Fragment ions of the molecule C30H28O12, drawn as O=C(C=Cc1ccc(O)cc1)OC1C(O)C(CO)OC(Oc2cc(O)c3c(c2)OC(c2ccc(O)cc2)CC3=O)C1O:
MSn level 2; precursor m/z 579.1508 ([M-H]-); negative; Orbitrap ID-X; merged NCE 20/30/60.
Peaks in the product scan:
107.0136:0.16 = C6H3O2-, 117.0345:0.14 = C8H5O-, 119.0501:0.45 = C8H7O-, 145.0293:0.44 = C9H5O2-, 151.0035:0.55 = C7H3O4-, 163.0398:0.13 = C9H7O3-, 271.0598:1.00 = C15H11O5-, 307.0807:0.27 = C15H15O7-
